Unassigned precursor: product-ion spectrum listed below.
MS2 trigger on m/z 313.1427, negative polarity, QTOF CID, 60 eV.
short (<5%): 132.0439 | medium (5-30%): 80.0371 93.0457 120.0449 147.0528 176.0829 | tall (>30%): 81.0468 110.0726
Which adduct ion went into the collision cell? [M-H]-. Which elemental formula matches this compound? C15H18N6O2. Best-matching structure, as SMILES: c1c[nH]c(CCNC(=O)Cc2c(C)nc3cc(=O)[nH]n3c2C)n1.
